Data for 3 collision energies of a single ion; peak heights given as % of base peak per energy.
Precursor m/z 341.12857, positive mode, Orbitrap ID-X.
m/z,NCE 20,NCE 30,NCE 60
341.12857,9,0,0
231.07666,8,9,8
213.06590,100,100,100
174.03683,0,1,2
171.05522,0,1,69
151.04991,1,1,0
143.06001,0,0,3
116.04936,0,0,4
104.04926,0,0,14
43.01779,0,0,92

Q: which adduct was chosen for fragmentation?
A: [M+H]+
Q: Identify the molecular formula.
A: C22H16N2O2
Q: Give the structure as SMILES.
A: CC(=O)c1nn(-c2ccccc2)cc1C(=O)c1cccc2ccccc12
